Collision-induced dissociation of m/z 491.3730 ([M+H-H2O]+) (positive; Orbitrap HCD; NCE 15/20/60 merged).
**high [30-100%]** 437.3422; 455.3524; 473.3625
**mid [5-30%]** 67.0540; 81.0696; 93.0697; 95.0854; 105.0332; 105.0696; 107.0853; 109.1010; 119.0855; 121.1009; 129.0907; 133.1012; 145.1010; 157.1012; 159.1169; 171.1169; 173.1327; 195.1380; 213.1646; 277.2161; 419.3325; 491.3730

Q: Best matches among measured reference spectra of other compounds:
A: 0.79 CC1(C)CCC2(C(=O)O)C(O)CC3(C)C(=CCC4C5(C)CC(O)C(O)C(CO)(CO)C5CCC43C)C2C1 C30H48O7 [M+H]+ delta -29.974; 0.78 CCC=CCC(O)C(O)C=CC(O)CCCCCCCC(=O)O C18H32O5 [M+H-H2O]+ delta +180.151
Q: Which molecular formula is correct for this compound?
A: C30H52O6
Q: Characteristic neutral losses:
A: H2O (water) to 473.3625; H4O2 (two waters) to 455.3524
Q: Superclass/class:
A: Triterpenoids
Q: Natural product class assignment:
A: Terpenoids / Triterpenoids / Lanostane, Tirucallane and Euphane triterpenoids
Q: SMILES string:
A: CC(C)(O)C(O)CCC(CO)C1CCC2(C)C3=C(CC(O)C12C)C1(C)CC(O)C(O)C(C)(C)C1CC3
Q: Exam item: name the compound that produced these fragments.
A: Fasciculol C
